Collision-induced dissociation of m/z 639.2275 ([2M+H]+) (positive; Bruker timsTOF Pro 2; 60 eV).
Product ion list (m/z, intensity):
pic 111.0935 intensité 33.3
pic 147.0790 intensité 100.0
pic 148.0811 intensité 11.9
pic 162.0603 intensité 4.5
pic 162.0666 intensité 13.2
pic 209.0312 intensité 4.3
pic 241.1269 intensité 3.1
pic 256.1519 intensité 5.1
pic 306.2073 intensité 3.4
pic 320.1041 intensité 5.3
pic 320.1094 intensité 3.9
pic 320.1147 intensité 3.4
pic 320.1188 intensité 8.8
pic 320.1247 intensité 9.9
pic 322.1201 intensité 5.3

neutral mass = 319.1103
formula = C14H17N5O2S
smiles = CCn1cc(S(=O)(=O)Nc2ccc3[nH]c(C)nc3c2)nc1C
